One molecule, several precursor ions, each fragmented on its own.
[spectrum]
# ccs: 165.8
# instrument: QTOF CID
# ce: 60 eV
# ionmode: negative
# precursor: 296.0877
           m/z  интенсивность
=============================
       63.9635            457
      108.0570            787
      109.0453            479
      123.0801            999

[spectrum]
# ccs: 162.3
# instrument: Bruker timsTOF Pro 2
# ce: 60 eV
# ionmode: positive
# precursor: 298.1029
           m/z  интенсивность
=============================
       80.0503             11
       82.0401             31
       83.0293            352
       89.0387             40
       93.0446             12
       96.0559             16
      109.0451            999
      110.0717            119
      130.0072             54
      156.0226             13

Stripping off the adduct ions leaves 297.0950 from 296.0877 as [M-H]-; 297.0956 from 298.1029 as [M+H]+.
FORMULA: C13H16FN3O2S
FRAGMENTS: from the [M+H]+ precursor, 130.0072 C3H4N3OS+; 110.0717 C5H8N3+; 109.0451 C7H6F+; 89.0387 C7H5+; 82.0401 C3H4N3+
SMILES: CC(C)c1cc(NS(=O)(=O)Cc2cccc(F)c2)[nH]n1
NAME: 1-(3-fluorophenyl)-N-[3-(propan-2-yl)-1H-pyrazol-5-yl]methanesulfonamide
